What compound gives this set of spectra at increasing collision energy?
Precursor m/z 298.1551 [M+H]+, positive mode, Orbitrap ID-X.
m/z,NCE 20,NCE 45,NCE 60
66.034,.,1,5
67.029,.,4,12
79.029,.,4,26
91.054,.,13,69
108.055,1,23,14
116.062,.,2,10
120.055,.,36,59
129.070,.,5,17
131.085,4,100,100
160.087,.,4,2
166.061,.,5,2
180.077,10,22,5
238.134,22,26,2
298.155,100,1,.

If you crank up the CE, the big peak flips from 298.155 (C17H20N3O2+) to 131.085 (C10H11+).
1. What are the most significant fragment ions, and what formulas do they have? 238.134 C15H16N3+, 180.077 C8H10N3O2+, 131.085 C10H11+, 129.070 C10H9+, 120.055 C6H6N3+, 116.062 C9H8+, 108.055 C5H6N3+, 91.054 C7H7+
2. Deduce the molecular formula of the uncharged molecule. C17H19N3O2
3. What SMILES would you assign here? c1ccccc1C1CCN(c2nc(C)cc(C(=O)OC)n2)C1
